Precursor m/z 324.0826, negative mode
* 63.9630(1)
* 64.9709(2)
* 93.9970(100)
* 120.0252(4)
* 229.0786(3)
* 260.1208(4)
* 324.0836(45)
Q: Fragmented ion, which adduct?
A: [M-H]-
Q: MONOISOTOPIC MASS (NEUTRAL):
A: 325.0896
Q: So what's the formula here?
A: C14H16FN3O3S
Q: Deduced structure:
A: Fc1ccc(C(=O)N2CCCC(S(=O)(=O)NC)C2)cc1C#N
Q: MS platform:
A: Bruker timsTOF Pro 2
Q: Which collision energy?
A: 20 eV
Q: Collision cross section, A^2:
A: 168.5
